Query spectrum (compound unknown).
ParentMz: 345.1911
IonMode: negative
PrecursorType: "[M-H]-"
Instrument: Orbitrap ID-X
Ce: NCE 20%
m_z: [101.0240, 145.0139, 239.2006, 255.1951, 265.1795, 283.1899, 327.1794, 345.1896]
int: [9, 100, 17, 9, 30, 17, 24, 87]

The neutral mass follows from [M-H]- as 345.1911 + 1.0073 = 346.1984 Da.
17 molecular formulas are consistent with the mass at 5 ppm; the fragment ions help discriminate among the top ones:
C16H25F3N4O +1.0 ppm, 60%
C17H30O7 -2.2 ppm, 100%
C12H27N8O2P -3.1 ppm, 75%
C18H34O2S2 -4.8 ppm, 69%
With C17H30O7, the peak at m/z 101.0240 becomes C4H5O3-; with C12H27N8O2P it stays unassigned.
C17H30O7 (-2.2 ppm, RDBE 3) gives the best fit to the product ions.
Assign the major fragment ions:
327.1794 C17H27O6-, loss of water (H2O)
283.1899 C16H27O4-, loss of CH2O3
265.1795 C16H25O3-, loss of CH4O4
255.1951 C15H27O3-, loss of C2H2O4
239.2006 C15H27O2-, loss of C2H2O5
145.0139 C5H5O5-, loss of C12H24O2
101.0240 C4H5O3-, loss of C13H24O4
Product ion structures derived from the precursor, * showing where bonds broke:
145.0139 *C(O)(CCC(=O)O)C(=O)O
Assign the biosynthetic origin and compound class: Fatty acids; Fatty Acids and Conjugates
Found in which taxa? Artemisia granatensis
The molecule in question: (3S,4S)-3-hydroxytetradecane-1,3,4-tricarboxylic acid (C17H30O7), SMILES C(C)CCCCCCCCC(C(=O)O)C(O)(CCC(=O)O)C(=O)O.
